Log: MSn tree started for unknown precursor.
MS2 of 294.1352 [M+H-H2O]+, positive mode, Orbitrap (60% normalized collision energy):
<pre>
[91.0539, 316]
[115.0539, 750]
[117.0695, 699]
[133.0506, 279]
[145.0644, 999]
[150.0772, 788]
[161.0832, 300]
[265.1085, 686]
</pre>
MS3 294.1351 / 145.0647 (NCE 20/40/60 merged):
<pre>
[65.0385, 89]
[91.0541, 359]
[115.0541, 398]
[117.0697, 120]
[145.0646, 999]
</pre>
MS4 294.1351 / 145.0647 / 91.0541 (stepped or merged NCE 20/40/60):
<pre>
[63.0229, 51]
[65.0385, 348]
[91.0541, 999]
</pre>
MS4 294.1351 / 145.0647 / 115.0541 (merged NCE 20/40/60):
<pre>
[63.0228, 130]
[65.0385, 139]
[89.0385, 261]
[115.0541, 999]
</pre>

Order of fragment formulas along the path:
C16H16N5O+, minus C6H7N5 gives C10H9O+, minus C3H2O gives C7H7+
C16H16N5O+, minus C6H7N5 gives C10H9O+, minus CH2O gives C9H7+
Anyone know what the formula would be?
C16H17N5O2
Annotated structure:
Cn1cnc2c(NCC(O)c3ccc4c(c3)CCO4)ncnc21
